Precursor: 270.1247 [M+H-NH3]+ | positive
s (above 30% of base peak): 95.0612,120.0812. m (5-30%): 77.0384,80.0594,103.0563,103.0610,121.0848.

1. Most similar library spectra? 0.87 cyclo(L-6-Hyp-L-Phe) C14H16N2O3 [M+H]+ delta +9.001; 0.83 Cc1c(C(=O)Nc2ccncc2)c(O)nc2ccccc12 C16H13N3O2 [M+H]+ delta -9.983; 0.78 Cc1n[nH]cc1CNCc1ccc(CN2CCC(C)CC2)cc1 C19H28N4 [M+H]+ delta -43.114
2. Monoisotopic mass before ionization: 286.1430
3. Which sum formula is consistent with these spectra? C15H18N4O2
4. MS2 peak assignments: 120.0812 C8H10N+, 103.0563 C8H7+, 95.0612 C5H7N2+
5. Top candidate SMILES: Cn1cc(CC(=O)NC(C)(C(N)=O)c2ccccc2)cn1
6. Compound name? 2-[2-(1-methyl-1H-pyrazol-4-yl)acetamido]-2-phenylpropanamide
7. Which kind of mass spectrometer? Bruker timsTOF Pro 2
8. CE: 60 eV
9. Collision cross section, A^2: 163.0
